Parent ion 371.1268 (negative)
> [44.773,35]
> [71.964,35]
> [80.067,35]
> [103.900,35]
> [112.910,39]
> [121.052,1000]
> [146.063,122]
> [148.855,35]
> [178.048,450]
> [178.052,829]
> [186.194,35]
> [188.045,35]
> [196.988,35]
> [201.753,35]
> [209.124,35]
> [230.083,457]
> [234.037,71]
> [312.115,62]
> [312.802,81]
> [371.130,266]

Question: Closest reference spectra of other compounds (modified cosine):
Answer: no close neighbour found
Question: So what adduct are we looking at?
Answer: [M-H]-
Question: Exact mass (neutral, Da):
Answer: 372.1321
Question: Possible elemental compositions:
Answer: C17H25O7P (+0.8 ppm), C15H17ClN10 (+3.9 ppm), C19H20N2O6 (+5.2 ppm); 108 CHNOPSFCl formulas within 10 ppm
Question: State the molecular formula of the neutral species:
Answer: C19H20N2O6
Question: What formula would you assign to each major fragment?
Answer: 230.083 C13H12NO3-; 178.052 C9H8NO3-; 146.063 C9H8NO-
Question: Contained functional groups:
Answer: carboxylic acid, amide, lactam, methoxy, benzene ring, furan
Question: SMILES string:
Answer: COc1ccc(C)cc1N1CC(C(=O)NCc2ccc(C(=O)O)o2)CC1=O
Question: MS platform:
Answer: Bruker timsTOF Pro 2
Question: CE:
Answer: 20 eV
Question: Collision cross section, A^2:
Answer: 200.2
